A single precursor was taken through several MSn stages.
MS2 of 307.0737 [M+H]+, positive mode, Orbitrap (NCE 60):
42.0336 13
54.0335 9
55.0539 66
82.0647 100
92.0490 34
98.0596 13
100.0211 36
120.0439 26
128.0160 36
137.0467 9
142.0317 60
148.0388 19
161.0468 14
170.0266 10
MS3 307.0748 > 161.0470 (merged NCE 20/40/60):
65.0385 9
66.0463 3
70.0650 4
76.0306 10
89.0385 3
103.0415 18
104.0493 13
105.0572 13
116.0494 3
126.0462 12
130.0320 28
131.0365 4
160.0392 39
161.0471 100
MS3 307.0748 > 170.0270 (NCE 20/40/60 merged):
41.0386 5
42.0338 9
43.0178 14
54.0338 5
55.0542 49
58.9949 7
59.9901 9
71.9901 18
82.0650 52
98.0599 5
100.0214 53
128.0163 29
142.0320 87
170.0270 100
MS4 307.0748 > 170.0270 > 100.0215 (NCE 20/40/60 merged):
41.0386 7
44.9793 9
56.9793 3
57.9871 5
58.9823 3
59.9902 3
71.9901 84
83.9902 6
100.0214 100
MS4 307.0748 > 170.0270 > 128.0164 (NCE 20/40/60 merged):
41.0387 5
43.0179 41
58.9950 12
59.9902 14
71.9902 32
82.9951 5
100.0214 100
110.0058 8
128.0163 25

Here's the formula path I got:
C14H15N2O4S+ -(C5H8NO2S)-> C9H7NO2+
C14H15N2O4S+ -(C7H7NO2)-> C7H8NO2S+ -(C3H2O2)-> C4H6NS+
C14H15N2O4S+ -(C7H7NO2)-> C7H8NO2S+ -(C2H2O)-> C5H6NOS+
1. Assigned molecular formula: C14H14N2O4S
2. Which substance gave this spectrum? N-(1,3-benzodioxol-5-yl)-2-[(4,5-dimethyl-1,3-oxazol-2-yl)sulfanyl]acetamide
3. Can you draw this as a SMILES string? Cc1nc(SCC(=O)Nc2ccc3c(c2)OCO3)oc1C
